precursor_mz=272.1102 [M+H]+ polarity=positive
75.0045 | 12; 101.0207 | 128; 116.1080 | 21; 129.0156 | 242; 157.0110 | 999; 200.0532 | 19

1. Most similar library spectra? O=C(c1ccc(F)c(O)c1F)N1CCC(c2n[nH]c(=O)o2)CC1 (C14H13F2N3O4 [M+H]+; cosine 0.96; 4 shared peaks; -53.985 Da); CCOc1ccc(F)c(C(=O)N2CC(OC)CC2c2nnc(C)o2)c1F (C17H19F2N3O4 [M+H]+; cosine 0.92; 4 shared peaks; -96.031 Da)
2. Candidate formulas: C16H17NOS (-0.6 ppm), C13H15F2NO3 (+3.4 ppm), C10H19F2NO3S (-9.0 ppm); 23 CHNOPSFCl formulas within 10 ppm
3. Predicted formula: C13H15F2NO3
4. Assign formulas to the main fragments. 157.0110 C7H3F2O2+; 129.0156 C6H3F2O+; 101.0207 C5H3F2+
5. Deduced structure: CC1CCOCCN1C(=O)c1cc(F)c(O)c(F)c1
6. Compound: 2,6-difluoro-4-(5-methyl-1,4-oxazepane-4-carbonyl)phenol
7. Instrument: Bruker timsTOF Pro 2
8. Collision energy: 40 eV
9. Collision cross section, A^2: 156.7
